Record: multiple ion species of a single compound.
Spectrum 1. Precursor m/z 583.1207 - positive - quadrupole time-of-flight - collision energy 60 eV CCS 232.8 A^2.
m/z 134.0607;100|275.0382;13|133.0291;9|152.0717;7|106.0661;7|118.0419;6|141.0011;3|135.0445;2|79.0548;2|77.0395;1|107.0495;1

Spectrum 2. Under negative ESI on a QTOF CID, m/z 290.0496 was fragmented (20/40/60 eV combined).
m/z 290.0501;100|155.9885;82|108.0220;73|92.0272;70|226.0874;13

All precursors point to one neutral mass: 291.0567 from 583.1207 as [2M+H]+, 291.0569 from 290.0496 as [M-H]-.
Predicted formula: C14H13NO4S. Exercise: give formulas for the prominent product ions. from the [2M+H]+ precursor, 275.0382 C14H11O4S+, 141.0011 C6H5O2S+, 134.0607 C8H8NO+, 118.0419 C8H6O+, 106.0661 C7H8N+. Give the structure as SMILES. NC(=O)c1cccc(CS(=O)(=O)c2ccc(O)cc2)c1.
